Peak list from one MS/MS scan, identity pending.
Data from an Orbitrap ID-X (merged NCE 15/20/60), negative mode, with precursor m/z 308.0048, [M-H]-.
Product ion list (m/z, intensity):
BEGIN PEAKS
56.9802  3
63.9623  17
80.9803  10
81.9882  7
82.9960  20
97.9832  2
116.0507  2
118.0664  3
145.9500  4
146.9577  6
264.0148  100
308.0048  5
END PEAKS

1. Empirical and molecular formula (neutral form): C13H11NO4S2
2. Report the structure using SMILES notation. O=C(O)c1cc(S(=O)(=O)N2CCc3ccccc32)cs1
